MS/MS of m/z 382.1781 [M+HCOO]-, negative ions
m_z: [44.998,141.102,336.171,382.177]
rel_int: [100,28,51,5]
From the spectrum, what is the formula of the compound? C17H24FN3O3. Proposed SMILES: CCOc1ccc(CNC(=O)N2CCCC(C(=O)NC)C2)cc1F. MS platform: Orbitrap ID-X. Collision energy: NCE 15%.
